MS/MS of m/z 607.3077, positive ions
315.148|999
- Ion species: [2M+Na]+
- Determine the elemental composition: C16H21FN2O2
- What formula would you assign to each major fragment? 315.148 C16H21FN2NaO2+
- Instrument: Bruker timsTOF Pro 2
- Energy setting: 20 eV
- CCS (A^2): 246.5
